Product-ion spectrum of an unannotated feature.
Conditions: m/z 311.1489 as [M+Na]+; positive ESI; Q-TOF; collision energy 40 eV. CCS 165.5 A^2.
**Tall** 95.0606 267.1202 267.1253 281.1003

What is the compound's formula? C15H20N4O2
Detected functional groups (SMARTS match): amide, alcohol, pyrazole
In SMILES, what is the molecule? Cn1cc(-c2c[nH]cc2C(=O)NC2CCCCC2O)cn1
